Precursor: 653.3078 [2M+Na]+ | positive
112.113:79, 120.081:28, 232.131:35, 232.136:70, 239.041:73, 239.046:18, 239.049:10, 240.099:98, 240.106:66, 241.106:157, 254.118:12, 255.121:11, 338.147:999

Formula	C17H21N3O3
Fragments	338.147 C17H21N3NaO3+
Smiles	Cc1nc(COc2ccccc2C(=O)N2CCC(C)CC2)no1
Name	4-methyl-1-{2-[(5-methyl-1,2,4-oxadiazol-3-yl)methoxy]benzoyl}piperidine
Instrument	Bruker timsTOF Pro 2
Collision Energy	60 eV
Ccs	247.4
